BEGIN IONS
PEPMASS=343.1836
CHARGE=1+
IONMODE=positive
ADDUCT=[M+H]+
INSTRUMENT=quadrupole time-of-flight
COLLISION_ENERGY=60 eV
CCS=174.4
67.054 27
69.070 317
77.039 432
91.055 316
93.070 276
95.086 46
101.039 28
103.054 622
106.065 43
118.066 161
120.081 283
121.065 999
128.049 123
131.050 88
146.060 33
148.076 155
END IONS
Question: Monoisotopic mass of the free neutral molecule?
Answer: 342.1755
Question: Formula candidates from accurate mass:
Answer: C20H26N2OS (-0.8 ppm), C17H24F2N2O3 (+2.4 ppm), C11H27ClN6O4 (-5.6 ppm), C18H31O2PS (-5.6 ppm), C20H23FN2O2 (+5.7 ppm); 44 CHNOPSFCl formulas within 10 ppm
Question: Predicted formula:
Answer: C17H24F2N2O3
Question: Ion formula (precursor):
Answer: C17H25F2N2O3+
Question: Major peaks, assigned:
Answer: 121.065 C8H9O+, 103.054 C8H7+, 77.039 C6H5+
Question: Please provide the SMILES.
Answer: CC1CC(NC(=O)NCCc2ccccc2OC(F)F)CC(C)O1
